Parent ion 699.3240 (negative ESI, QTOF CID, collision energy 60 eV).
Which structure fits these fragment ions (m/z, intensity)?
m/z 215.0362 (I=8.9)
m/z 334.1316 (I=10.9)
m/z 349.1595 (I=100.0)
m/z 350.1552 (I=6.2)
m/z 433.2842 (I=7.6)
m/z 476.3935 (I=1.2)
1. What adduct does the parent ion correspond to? [2M-H]-
2. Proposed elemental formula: C18H26N2O3S
